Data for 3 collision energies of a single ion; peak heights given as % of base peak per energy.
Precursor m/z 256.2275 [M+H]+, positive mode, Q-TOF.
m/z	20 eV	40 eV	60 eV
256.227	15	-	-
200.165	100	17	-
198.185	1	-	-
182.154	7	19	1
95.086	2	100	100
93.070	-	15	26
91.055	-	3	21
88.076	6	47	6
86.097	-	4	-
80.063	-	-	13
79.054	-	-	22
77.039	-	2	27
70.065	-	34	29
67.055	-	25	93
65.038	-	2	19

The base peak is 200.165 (C11H22NO2+) when the collision energy is low and 95.086 (C7H11+) when it is high.
{"formula": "C15H29NO2", "smiles": "CC1(C)CC(NC2CCC(CO)CC2)C(C)(C)O1"}
